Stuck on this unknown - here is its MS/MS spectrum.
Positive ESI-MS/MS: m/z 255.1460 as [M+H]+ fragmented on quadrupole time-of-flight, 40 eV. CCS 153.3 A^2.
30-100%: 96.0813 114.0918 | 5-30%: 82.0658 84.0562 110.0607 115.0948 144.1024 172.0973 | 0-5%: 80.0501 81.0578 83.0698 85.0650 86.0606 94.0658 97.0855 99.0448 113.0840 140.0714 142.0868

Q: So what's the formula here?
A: C11H18N4O3
Q: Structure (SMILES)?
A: C1CCN(Cc2cnnn2C)C1(COC)C(=O)O
